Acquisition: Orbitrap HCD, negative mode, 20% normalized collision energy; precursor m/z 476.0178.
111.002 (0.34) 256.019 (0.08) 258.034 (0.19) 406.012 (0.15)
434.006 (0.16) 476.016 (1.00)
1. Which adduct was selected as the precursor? [M-H]-
2. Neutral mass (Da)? 477.0252
3. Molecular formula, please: C15H13F6N3O4S2
4. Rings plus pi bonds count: 8
5. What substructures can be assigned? amide; alcohol; aniline nitrogen; sulfonamide; benzene ring; thiazole; trifluoromethyl
6. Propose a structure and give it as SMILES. CC(=O)Nc1nc(C)c(S(=O)(=O)Nc2ccc(C(O)(C(F)(F)F)C(F)(F)F)cc2)s1
